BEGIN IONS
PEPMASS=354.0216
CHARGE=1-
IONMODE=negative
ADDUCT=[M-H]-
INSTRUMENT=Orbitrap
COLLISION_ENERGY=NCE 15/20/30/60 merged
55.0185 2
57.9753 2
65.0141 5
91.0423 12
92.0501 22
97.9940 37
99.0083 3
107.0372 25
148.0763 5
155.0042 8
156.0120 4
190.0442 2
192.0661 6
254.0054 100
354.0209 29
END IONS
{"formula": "C13H13N3O5S2", "groups": "carboxylic acid, amide, aniline nitrogen, sulfonamide, benzene ring, thiazole", "smiles": "O=C(O)CCC(=O)Nc1ccc(S(=O)(=O)Nc2nccs2)cc1", "name": "succinylsulfathiazole"}
